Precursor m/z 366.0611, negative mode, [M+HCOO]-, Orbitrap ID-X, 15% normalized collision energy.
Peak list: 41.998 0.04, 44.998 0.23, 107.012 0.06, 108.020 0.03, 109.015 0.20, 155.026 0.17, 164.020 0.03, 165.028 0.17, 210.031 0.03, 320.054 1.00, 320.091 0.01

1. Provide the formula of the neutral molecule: C13H12ClN5O3
2. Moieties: aniline nitrogen; benzene ring; aryl chloride
3. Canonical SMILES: Cc1cc(OCc2nc(-c3nonc3N)no2)cc(C)c1Cl
